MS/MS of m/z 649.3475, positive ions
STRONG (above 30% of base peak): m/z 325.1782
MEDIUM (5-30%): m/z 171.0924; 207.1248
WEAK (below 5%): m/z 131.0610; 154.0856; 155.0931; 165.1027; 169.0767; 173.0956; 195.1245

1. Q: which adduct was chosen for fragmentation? [2M+H]+
2. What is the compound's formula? C17H20N6O
3. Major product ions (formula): 325.1782 C17H21N6O+, 207.1248 C10H15N4O+, 171.0924 C11H11N2+
4. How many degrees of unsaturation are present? 11
5. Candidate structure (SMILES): CN(Cc1cc(=O)[nH]c(N)n1)C1CCN(c2ccc(C#N)cc2)C1
6. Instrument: Bruker timsTOF Pro 2
7. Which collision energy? 20/40/60 eV combined
8. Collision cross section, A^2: 239.3
